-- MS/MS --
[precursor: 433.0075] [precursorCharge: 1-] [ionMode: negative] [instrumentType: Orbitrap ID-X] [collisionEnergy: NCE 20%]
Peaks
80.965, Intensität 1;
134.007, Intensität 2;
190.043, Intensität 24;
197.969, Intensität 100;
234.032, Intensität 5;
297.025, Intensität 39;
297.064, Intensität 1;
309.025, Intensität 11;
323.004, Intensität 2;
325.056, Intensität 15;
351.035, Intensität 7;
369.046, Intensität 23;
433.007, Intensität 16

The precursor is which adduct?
[M-H]-
Neutral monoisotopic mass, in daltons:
434.0162
Annotated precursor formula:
C19H14ClN2O4S2-
Major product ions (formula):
234.032 C12H9ClNO2-; 197.969 C7H4NO2S2-; 190.043 C11H9ClN-
Any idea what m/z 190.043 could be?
C11H9ClN-
Identify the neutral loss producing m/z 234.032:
C7H5NO2S2
Formula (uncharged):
C19H15ClN2O4S2
What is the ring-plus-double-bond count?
13
Identify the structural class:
Organoheterocyclic compounds > Benzothiazoles
Substructures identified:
carboxylic acid, benzene ring, indole, thiazole, aryl chloride
Structure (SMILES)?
O=C(O)CCCc1cc2cc(Cl)ccc2n1S(=O)(=O)c1ccc2ncsc2c1
Any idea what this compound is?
Lanifibranor
